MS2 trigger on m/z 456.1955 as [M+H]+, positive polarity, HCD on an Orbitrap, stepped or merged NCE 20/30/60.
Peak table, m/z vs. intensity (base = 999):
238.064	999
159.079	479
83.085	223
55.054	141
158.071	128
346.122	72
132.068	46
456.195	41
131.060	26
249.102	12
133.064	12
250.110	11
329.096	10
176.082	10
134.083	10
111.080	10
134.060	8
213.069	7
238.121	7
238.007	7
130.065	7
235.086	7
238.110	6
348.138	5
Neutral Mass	455.1879
Precursor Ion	C24H30N3O4S+
Fragments	238.064 C10H12N3O2S+, 83.085 C6H11+, 55.054 C4H7+
Formula	C24H29N3O4S
Rdbe	12
Groups	amide, methoxy, aniline nitrogen, sulfonamide, benzene ring
Smiles	COc1ccc(C2CC(c3cccc(NS(C)(=O)=O)c3)=NN2C(=O)C2CCCCC2)cc1
